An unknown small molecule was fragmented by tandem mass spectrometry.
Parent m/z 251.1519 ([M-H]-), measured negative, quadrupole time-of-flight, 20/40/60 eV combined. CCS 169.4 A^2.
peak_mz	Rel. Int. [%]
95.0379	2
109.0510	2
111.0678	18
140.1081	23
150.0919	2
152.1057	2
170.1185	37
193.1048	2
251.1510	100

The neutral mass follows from [M-H]- as 251.1519 + 1.0073 = 252.1592 Da.
6 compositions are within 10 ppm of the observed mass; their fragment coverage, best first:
C12H20N4O2 +2.2 ppm, 97%
C10H25N2O3P -4.4 ppm, 91%
C9H21FN4O3 -2.3 ppm, 73%
Peak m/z 109.0510 is consistent with C4H5N4-, a subformula of C12H20N4O2 but not of C10H25N2O3P.
Selected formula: C12H20N4O2 (error +2.2 ppm, RDBE 5).
Explaining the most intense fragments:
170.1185 C9H16NO2-, loss of C3H3N3
140.1081 C8H14NO-, loss of C4H5N3O
111.0678 C4H7N4-, loss of C8H12O2
Bond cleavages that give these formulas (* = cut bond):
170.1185 *N(C)C(=O)C1CCCOC1CC
111.0678 *N(C)Cc1nnc[nH]1
Final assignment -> 2-ethyl-N-methyl-N-[(4H-1,2,4-triazol-3-yl)methyl]oxane-3-carboxamide, C12H20N4O2, CCC1OCCCC1C(=O)N(C)Cc1nnc[nH]1
